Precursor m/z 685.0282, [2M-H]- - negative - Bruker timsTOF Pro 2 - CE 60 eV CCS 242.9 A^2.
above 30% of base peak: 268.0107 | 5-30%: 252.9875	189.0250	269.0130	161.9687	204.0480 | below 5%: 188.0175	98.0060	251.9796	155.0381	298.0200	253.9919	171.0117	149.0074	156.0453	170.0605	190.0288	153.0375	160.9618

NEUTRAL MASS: 343.0184
FORMULA: C13H13NO6S2
FRAGMENTS: 268.0107 C11H10NO3S2-, 161.9687 C4H4NO2S2-, 98.0060 C4H4NS-
SMILES: COc1cc(S(=O)(=O)Nc2ccsc2)cc(C(=O)O)c1OC
NAME: 2,3-dimethoxy-5-[(thiophen-3-yl)sulfamoyl]benzoic acid
